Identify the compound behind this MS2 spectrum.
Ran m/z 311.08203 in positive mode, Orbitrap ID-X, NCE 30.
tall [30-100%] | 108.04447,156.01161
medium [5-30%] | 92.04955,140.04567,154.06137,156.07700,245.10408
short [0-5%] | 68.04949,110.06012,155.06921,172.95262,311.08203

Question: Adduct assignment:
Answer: [M+H]+
Question: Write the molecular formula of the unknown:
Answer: C12H14N4O4S
Question: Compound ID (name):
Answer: Sulfadoxine
Question: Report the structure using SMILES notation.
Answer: COc1ncnc(NS(=O)(=O)c2ccc(N)cc2)c1OC
